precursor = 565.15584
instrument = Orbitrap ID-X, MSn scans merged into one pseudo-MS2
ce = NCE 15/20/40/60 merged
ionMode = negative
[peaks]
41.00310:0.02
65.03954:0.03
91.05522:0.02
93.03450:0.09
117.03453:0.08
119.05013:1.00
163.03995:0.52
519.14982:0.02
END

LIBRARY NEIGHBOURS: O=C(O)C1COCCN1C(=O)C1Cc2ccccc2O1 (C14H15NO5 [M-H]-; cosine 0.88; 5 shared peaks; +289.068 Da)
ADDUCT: [M+HCOO]-
CANDIDATE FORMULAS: C15H26F2N6O12 (-0.1 ppm), C19H26F6N4O4S (-0.5 ppm), C25H28O12 (-0.8 ppm), C19H25Cl2F3N10 (-3.2 ppm); 257 CHNOPSFCl formulas within 5 ppm
FORMULA: C25H28O12
FRAGMENTS: 163.03995 C9H7O3-, 119.05013 C8H7O-, 117.03453 C8H5O-, 93.03450 C6H5O-, 65.03954 C5H5-
SMILES: c1ccc(OC2OC(COC(=O)c3cc(OC)c(OC)c(OC)c3)C(O)C(O)C2O)c(C=CC(=O)O)c1
